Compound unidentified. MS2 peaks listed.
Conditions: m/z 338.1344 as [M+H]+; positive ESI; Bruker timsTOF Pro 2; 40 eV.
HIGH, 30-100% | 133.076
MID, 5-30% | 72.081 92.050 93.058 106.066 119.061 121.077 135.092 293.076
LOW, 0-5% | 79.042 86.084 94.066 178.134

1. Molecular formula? C16H20FN3O2S
2. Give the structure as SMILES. CN(C)CCN(Cc1ccccn1)S(=O)(=O)c1cccc(F)c1
3. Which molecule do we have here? N-[2-(dimethylamino)ethyl]-3-fluoro-N-[(pyridin-2-yl)methyl]benzene-1-sulfonamide
